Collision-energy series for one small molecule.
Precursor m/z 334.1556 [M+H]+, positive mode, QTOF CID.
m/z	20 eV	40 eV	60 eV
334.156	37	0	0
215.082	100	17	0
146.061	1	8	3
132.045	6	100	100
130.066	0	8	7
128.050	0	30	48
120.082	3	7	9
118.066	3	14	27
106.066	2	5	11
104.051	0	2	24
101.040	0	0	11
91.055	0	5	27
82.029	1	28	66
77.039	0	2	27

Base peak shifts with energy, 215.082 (C12H11N2O2+) first, then 132.045 (C8H6NO+) at the top of the ramp.
What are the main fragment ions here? 215.082 C12H11N2O2+, 132.045 C8H6NO+, 128.050 C9H6N+, 118.066 C8H8N+, 106.066 C7H8N+, 104.051 C7H6N+, 101.040 C8H5+, 91.055 C7H7+
Empirical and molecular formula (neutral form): C20H19N3O2
SMILES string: Cc1cc(C(=O)Nc2ccccc2CN2CCc3ccccc32)on1
Which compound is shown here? N-{2-[(2,3-dihydro-1H-indol-1-yl)methyl]phenyl}-3-methyl-1,2-oxazole-5-carboxamide
